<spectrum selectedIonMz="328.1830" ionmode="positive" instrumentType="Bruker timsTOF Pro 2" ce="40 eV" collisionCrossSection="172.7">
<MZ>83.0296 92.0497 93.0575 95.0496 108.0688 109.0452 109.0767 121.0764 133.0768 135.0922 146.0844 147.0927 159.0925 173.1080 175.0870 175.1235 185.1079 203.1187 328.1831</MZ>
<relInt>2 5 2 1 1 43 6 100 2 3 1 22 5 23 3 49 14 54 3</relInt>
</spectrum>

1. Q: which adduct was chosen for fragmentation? [M+H]+
2. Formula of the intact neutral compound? C19H22FN3O
3. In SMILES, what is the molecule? Cc1cccc(N2CCC(C(=O)NCc3ccc(F)cc3)CC2)n1
